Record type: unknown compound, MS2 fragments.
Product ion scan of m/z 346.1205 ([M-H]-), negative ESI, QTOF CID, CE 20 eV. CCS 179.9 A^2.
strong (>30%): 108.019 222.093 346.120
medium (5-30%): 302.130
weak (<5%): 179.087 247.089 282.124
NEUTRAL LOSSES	CO2 (carbon dioxide) to 302.130
FORMULA	C17H18FN3O4
RDBE	10
GROUPS	carboxylic acid, amide, benzene ring, pyrazole, aryl fluoride
SMILES	O=C(O)Cn1ccc(NC(=O)C2(c3ccc(F)cc3)CCOCC2)n1
